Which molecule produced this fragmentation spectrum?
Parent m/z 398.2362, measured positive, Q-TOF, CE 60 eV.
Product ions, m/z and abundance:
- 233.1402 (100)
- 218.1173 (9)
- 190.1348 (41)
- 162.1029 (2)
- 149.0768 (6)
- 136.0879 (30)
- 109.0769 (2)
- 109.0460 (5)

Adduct [M+H]+ -> M = 398.2362 - 1.0073 = 397.2289 Da
Formula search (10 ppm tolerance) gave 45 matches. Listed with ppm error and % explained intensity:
C19H29F2N5O2 0.0 ppm, 100%
C20H33FN3O2P -1.3 ppm, 100%
C21H33ClFN3O -1.7 ppm, 100%
C22H28FN5O +2.9 ppm, 100%
Tie-break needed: C22H28FN5O = C19H29F2N5O2 on fragment coverage. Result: C22H28FN5O (+2.9 ppm, RDBE 11).
Candidate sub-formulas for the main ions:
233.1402 C12H17N4O+, loss of C10H12FN
218.1173 C11H14N4O+, loss of C11H15FN
149.0768 C10H10F+, loss of C12H19N5O
109.0460 C7H6F+, loss of C15H23N5O; fluorobenzyl
Fragment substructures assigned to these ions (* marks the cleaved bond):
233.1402 *C(=O)NC1CCN(c2cc(CC)ncn2)CC1
218.1173 *Cc1cc(N2CCC(NC(*)=O)CC2)ncn1
149.0768 *CCCC(*)c1cccc(F)c1
109.0460 *C(*)c1cccc(F)c1
What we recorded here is N-[1-(6-ethylpyrimidin-4-yl)piperidin-4-yl]-2-(3-fluorophenyl)pyrrolidine-1-carboxamide, with formula C22H28FN5O and SMILES CCc1cc(N2CCC(NC(=O)N3CCCC3c3cccc(F)c3)CC2)ncn1.
